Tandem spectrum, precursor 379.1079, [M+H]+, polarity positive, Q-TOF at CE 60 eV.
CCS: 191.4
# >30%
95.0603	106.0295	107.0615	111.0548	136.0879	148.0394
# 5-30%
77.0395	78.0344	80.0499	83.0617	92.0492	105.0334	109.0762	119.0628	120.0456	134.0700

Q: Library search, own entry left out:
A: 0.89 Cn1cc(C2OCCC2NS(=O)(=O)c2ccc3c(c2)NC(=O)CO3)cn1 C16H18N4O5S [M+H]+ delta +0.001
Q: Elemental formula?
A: C16H18N4O5S
Q: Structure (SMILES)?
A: Cn1cc(C2CN(S(=O)(=O)c3ccc4c(c3)NC(=O)CO4)CCO2)cn1
Q: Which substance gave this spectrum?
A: 6-{[2-(1-methyl-1H-pyrazol-4-yl)morpholin-4-yl]sulfonyl}-3,4-dihydro-2H-1,4-benzoxazin-3-one
